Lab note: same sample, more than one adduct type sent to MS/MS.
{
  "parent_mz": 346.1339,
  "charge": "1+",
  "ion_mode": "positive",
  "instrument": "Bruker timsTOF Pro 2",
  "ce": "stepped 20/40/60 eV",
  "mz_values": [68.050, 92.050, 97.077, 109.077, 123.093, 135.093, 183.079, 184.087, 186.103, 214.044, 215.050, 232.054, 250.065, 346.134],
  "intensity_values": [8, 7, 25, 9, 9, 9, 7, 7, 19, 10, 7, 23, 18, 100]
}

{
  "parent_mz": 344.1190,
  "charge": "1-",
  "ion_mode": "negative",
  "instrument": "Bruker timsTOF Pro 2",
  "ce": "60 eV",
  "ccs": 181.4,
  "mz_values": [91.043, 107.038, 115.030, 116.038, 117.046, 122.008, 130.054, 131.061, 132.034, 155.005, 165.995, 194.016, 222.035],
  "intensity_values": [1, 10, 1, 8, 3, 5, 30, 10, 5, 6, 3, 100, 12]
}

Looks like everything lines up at 345.1266 from 346.1339 as [M+H]+; 345.1263 from 344.1190 as [M-H]- neutral.
1. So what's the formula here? C16H19N5O2S
2. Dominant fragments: from the [M-H]- precursor, 222.035 C9H8N3O2S-, 131.061 C8H7N2-, 130.054 C8H6N2-, 122.008 C6H4NS-, 116.038 C7H4N2-
3. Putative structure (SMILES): Cc1cc(C)n(C2CN(CC3=Nc4ccccc4S(=O)(=O)N3)C2)n1
